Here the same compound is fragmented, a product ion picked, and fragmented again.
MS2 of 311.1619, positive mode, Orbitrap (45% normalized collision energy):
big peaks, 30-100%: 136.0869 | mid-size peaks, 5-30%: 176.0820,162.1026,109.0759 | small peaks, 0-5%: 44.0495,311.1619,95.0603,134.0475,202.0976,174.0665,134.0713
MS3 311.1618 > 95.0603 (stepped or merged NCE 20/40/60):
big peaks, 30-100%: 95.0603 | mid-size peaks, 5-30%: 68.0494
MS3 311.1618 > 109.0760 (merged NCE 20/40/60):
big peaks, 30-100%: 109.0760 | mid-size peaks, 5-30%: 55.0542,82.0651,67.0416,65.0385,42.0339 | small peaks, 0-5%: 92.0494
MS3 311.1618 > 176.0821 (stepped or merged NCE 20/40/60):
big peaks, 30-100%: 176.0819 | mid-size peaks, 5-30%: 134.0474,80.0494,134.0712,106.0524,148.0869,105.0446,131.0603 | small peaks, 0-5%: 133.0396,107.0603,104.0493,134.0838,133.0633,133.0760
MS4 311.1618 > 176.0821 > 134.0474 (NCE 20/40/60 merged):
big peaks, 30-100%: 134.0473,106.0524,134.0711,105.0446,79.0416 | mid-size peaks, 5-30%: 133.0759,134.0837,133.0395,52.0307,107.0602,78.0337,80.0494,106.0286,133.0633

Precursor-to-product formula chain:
C16H19N6O+ -(C11H12N4O)-> C5H7N2+
C16H19N6O+ -(C7H9N3)-> C9H10N3O+ -(C2H4N)-> C7H6N2O+
ADDUCT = [M+H]+
FORMULA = C16H18N6O
SMILES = Cc1cncnc1N1CCN(c2cccc3[nH]c(=O)[nH]c23)CC1
